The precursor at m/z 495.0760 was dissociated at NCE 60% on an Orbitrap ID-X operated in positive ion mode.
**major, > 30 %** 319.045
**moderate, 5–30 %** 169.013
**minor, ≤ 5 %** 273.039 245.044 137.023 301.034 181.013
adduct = [M+H]+
formula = C21H18O14
groups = carboxylic acid; phenol; alcohol; glycoside; benzene ring
name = Hibifolin
smiles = O=C(O)C1OC(Oc2c(O)cc(O)c3c(=O)c(O)c(-c4ccc(O)c(O)c4)oc23)C(O)C(O)C1O
main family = Malvaceae
